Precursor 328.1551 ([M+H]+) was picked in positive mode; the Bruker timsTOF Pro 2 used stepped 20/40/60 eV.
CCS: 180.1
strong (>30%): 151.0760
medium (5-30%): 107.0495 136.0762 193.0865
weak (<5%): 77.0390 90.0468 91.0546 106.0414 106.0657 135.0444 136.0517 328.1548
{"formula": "C19H21NO4", "smiles": "COc1ccc(CCC(=O)N2CCOc3ccccc32)cc1OC"}
